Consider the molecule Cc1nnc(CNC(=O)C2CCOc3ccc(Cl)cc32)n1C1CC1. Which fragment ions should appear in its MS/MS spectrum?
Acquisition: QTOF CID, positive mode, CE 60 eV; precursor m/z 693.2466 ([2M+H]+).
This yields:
S >30%: [153.114 [C7H13N4+]; 347.127 [C17H20ClN4O2+]]
M 5-30%: [113.083 [C4H9N4+]; 124.087 [C6H10N3+]; 136.088 [C7H10N3+]; 167.025 [C9H8ClO+]; 207.057]
W <5%: [165.011 [C9H6ClO+]]
